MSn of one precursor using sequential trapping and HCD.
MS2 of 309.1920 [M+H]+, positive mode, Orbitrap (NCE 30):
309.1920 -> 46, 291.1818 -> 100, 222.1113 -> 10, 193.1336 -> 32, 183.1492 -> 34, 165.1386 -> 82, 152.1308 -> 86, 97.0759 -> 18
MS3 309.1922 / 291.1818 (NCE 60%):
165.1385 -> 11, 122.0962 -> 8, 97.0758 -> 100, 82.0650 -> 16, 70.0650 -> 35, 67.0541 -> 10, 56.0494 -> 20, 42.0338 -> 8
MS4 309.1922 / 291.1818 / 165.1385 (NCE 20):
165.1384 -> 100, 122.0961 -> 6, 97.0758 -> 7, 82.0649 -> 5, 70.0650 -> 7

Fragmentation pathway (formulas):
C15H25N4O3+, minus H2O gives C15H23N4O2+, minus C5H6N2O2 gives C10H17N2+
1. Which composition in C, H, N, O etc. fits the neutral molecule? C15H24N4O3
2. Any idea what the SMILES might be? C1CN(CC(=O)Nc2cc(C)on2)CCN1CC(O)C1CC1
